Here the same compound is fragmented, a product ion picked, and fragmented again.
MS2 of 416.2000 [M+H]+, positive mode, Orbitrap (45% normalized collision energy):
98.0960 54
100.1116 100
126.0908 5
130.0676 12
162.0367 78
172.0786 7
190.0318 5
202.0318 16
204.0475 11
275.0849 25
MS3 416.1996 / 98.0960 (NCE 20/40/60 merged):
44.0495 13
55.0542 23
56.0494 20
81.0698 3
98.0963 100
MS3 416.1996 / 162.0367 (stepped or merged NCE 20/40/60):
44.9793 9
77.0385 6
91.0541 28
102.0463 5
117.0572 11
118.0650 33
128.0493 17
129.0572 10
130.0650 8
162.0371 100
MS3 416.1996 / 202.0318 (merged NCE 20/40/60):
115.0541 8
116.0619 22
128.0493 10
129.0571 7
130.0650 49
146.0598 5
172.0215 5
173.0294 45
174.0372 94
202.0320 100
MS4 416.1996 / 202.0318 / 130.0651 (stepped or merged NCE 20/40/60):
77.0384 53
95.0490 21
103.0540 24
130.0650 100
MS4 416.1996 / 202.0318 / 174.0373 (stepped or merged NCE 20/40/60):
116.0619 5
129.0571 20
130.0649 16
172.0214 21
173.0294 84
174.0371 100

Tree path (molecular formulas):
C22H30N3O3S+, minus C16H18N2O3S gives C6H12N+
C22H30N3O3S+, minus C13H22N2O3 gives C9H8NS+
C22H30N3O3S+, minus C11H22N2O2 gives C11H8NOS+, minus C2OS gives C9H8N+
C22H30N3O3S+, minus C11H22N2O2 gives C11H8NOS+, minus CO gives C10H8NS+
- Proposed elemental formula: C22H29N3O3S
- Structure, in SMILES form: O=C(CSc1cn(CC(=O)N2CCOCC2)c2ccccc12)N1CCCCCC1
